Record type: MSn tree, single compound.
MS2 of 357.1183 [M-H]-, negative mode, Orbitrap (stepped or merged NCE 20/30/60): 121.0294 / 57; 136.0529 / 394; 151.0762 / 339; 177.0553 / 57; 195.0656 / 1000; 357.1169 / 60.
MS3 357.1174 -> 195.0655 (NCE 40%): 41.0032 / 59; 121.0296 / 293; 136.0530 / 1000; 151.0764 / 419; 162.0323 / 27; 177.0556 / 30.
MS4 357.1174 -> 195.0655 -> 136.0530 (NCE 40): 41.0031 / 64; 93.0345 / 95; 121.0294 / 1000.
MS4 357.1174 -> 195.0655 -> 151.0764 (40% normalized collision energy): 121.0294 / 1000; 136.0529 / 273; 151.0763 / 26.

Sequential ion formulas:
C16H21O9- -(C6H10O5)-> C10H11O4- -(C2H3O2)-> C8H8O2-
C16H21O9- -(C6H10O5)-> C10H11O4- -(CO2)-> C9H11O2-
Q: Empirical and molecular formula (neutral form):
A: C16H22O9
Q: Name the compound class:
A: Organooxygen compounds / Carbohydrates and carbohydrate conjugates
Q: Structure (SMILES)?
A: C(Cc1ccc(OC)cc1OC1OC(CO)C(O)C(O)C1O)C(=O)O
